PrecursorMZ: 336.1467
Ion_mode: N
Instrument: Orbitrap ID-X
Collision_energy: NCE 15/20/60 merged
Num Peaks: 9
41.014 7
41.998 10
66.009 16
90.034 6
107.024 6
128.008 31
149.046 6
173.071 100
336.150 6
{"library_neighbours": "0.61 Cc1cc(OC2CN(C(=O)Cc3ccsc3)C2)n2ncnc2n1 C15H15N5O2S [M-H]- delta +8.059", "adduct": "[M-H]-", "formula": "C18H19N5O2", "smiles": "Cc1ccc(C(=O)N2CC(Oc3cc(C)nc4ncnn34)C2)c(C)c1"}
